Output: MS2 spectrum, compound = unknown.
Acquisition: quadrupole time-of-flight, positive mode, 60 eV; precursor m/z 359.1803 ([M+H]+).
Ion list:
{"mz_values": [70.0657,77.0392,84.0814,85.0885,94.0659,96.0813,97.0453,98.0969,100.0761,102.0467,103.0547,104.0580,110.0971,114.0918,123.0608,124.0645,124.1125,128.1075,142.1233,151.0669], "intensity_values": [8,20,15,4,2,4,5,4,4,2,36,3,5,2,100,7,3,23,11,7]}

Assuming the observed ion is [M+H]+, M is 359.1803 - 1.0073 = 358.1730 Da.
Of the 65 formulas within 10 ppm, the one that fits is C17H27FN2O3S (+1.1 ppm, RDBE 5).
Fragments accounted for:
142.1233 C8H16NO+, loss of C9H12FNO2S
128.1075 C7H14NO+, loss of C10H14FNO2S
123.0608 C8H8F+, loss of C9H20N2O3S
110.0971 C7H12N+, loss of C10H16FNO3S
103.0547 C8H7+, loss of C9H21FN2O3S
84.0814 C5H10N+, loss of C12H18FNO3S
70.0657 C4H8N+, loss of C13H20FNO3S
Hence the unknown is Cc1cc(S(=O)(=O)N(C)CCN2CC(C)OC(C)C2)cc(C)c1F, corresponding to C17H27FN2O3S.
